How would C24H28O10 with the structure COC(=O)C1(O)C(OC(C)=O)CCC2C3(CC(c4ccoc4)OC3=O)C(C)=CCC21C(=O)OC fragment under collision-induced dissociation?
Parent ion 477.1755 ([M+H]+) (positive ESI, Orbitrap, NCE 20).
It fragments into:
mz, I(rel) %, Annotation
403.1393, 100, C21H23O8+
385.1290, 3, C21H21O7+
357.1334, 62, C20H21O6+
329.1387, 3, C19H21O5+
311.1276, 3, C19H19O4+
291.0866, 3, C15H15O6+
183.0654, 6, C9H11O4+
